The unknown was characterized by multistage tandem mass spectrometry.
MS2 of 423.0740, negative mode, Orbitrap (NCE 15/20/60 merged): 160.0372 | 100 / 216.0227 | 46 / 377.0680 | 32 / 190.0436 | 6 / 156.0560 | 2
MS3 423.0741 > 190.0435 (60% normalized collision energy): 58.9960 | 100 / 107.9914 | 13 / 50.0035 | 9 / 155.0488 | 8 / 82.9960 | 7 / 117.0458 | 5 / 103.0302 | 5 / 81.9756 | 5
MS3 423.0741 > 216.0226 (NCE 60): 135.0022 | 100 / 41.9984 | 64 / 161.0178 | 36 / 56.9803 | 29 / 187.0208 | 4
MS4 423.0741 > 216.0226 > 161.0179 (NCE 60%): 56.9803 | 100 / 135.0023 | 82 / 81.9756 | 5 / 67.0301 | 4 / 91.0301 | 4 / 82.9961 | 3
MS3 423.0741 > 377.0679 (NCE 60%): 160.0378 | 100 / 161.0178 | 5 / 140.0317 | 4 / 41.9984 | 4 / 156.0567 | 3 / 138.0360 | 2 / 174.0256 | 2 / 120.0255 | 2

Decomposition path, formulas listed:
C18H14F3N4O3S- -(CH2O2)-> C17H12F3N4OS-
1. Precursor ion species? [M+HCOO]-
2. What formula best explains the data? C17H13F3N4OS
3. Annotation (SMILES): c1sccc1-c1nccnc1CNC(=O)Nc1ccc(C(F)(F)F)cc1
